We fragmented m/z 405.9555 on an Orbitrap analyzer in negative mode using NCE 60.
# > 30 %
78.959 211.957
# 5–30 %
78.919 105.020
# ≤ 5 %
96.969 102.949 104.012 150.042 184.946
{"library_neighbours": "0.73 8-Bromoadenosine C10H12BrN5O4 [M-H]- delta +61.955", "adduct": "[M-H]-", "formula": "C10H11BrN5O6P", "diagnostic_ions": "96.969 = dihydrogen phosphate, 78.959 = metaphosphate, 78.919 = bromide", "class": "Nucleosides, nucleotides, and analogues > Purine nucleotides > Cyclic purine nucleotides", "groups": "alcohol; phosphate; imidazole; pyrimidine; aryl bromide", "name": "8-Br-cAMP", "smiles": "Nc1ncnc2c1nc(Br)n2C1OC2COP(=O)(O)OC2C1O"}
